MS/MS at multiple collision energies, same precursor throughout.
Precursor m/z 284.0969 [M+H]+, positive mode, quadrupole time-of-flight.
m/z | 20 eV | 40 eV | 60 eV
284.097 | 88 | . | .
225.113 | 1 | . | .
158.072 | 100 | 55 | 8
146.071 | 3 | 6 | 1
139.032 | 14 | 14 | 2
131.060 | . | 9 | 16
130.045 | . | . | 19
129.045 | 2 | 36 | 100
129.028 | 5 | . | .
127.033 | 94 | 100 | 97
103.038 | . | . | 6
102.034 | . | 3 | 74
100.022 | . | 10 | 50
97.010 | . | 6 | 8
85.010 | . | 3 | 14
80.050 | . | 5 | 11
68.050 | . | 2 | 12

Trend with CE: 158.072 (C9H8N3+) dominant early, 129.045 (C8H5N2+) dominant late.
1. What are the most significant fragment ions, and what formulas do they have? 158.072 C9H8N3+; 139.032 C6H7N2S+; 131.060 C8H7N2+; 129.045 C8H5N2+; 127.033 C5H7N2S+
2. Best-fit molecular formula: C14H13N5S
3. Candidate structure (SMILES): Nc1nc2c(s1)CN(c1cnc3ccccc3n1)CC2
4. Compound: 5-(quinoxalin-2-yl)-4H,5H,6H,7H-[1,3]thiazolo[5,4-c]pyridin-2-amine
